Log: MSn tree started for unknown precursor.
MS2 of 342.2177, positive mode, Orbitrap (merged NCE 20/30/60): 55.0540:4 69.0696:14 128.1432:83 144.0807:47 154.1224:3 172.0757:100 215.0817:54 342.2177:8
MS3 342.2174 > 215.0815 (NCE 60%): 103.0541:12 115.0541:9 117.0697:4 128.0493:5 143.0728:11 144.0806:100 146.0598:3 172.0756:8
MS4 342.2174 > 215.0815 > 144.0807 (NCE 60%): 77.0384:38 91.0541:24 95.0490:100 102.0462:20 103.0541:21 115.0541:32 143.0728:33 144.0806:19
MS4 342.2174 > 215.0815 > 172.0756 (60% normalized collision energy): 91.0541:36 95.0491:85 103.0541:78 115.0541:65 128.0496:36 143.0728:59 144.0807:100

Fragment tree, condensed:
C20H28N3O2+ -(C8H17N)-> C12H11N2O2+ -(C2HNO2)-> C10H10N+
C20H28N3O2+ -(C8H17N)-> C12H11N2O2+ -(CHNO)-> C11H10NO+
Adduct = [M+H]+
Formula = C20H27N3O2
Smiles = CC(C)C1CCCN(C(=O)NCc2cc3ccccc3n(C)c2=O)C1
